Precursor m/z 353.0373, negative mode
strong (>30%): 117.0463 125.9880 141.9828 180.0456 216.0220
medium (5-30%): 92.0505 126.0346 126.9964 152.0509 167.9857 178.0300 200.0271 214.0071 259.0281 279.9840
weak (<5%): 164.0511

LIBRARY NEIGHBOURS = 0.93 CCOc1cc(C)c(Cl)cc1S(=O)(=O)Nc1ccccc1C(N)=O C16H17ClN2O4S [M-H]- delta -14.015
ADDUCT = [M-H]-
NEUTRAL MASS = 354.0441
FORMULA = C15H15ClN2O4S
PRECURSOR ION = C15H14ClN2O4S-
FRAGMENTS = 279.9840 C12H7ClNO3S-; 117.0463 C7H5N2-; 92.0505 C6H6N-
SMILES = CCOc1ccc(Cl)cc1S(=O)(=O)Nc1ccccc1C(N)=O
INSTRUMENT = Bruker timsTOF Pro 2
COLLISION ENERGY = 60 eV
CCS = 173.1
